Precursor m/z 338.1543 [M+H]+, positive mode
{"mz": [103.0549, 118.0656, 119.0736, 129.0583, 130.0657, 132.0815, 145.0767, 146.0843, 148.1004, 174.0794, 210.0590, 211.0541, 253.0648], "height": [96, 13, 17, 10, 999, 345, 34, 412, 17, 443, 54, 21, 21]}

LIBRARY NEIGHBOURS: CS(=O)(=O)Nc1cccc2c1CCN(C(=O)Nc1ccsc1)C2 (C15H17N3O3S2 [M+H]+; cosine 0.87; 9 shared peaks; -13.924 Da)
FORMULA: C16H23N3O3S
FRAGMENTS: 210.0590 C10H12NO2S+; 174.0794 C10H10N2O+; 146.0843 C9H10N2+; 145.0767 C9H9N2+; 132.0815 C9H10N+; 130.0657 C9H8N+; 103.0549 C8H7+
RDBE: 7
SMILES: N(c1cccc2c1CCN(C(=O)NCC=C(C)C)C2)S(C)(=O)=O
NAME: 5-methanesulfonamido-N-(3-methylbut-2-en-1-yl)-1,2,3,4-tetrahydroisoquinoline-2-carboxamide
INSTRUMENT: Bruker timsTOF Pro 2
COLLISION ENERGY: 40 eV
CCS: 183.1
